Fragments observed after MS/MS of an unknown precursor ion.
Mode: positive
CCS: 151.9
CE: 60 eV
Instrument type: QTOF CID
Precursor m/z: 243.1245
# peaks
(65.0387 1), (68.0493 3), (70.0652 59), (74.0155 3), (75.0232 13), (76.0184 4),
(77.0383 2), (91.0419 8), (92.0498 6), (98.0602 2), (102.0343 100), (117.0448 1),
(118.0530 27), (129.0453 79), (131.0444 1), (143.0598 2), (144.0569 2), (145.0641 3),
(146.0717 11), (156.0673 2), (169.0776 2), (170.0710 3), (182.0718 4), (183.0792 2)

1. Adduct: [M+H]+
2. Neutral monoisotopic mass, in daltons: 242.1168
3. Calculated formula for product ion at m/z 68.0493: C4H6N+
4. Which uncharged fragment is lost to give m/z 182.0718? C2H7NO
5. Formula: C13H14N4O
6. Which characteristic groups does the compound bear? lactam; aniline nitrogen; benzene ring
7. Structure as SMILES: O=C1NCCCC1Nc1cnc2ccccc2n1
